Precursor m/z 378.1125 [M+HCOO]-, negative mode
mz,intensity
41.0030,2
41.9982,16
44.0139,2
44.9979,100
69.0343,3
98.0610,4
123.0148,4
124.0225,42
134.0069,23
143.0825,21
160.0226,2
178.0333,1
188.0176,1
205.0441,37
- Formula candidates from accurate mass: C14H21FNO5P (+0.5 ppm), C16H19N3O3S (-1.2 ppm), C14H13F2N7O (-2.0 ppm), C10H22Cl2FN5O2 (+2.5 ppm); 34 CHNOPSFCl formulas within 5 ppm
- What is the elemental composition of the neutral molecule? C16H19N3O3S
- Which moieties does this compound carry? amide; alcohol; benzene ring; piperidine; thiazole
- Enter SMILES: NC(=O)C1(O)CCN(C(=O)CCc2nc3ccccc3s2)CC1
- Which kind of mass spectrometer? Orbitrap ID-X
- CE: NCE 60%
